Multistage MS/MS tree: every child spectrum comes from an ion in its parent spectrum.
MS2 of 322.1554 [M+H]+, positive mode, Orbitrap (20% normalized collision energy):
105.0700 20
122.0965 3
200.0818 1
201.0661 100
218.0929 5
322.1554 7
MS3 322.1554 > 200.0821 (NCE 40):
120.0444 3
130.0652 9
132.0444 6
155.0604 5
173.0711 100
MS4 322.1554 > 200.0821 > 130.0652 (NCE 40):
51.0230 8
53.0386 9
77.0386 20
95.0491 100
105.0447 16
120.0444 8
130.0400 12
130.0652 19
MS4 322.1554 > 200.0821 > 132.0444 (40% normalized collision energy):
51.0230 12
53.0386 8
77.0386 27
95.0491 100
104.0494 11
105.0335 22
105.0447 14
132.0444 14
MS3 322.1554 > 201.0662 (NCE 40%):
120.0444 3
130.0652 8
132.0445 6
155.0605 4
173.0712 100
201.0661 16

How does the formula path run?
C19H20N3O2+ -(C8H10O)-> C11H10N3O+ -(C2H2N2O)-> C9H8N+
C19H20N3O2+ -(C8H10O)-> C11H10N3O+ -(C3H4N2)-> C8H6NO+
C19H20N3O2+ -(C8H11N)-> C11H9N2O2+
FORMULA	C19H19N3O2
SMILES	CC(NC(=O)CCc1nc2ccccc2c(=O)[nH]1)c1ccccc1
